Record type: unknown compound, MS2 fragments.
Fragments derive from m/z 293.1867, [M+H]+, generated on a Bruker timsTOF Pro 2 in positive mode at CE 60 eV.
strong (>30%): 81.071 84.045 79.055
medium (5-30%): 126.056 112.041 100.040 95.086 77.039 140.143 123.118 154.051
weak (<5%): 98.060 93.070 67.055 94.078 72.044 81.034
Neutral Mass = 292.1787
Precursor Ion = C16H25N2O3+
Fragments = 84.045 C4H6NO+, 81.071 C6H9+, 79.055 C6H7+
Formula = C16H24N2O3
Rdbe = 6
Groups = amide, imide, pyrrolidine
Smiles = O=C1CCC(=O)N1CCC(=O)N1CCCC1C1CCCC1
Name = 1-[3-(2-cyclopentylpyrrolidin-1-yl)-3-oxopropyl]pyrrolidine-2,5-dione
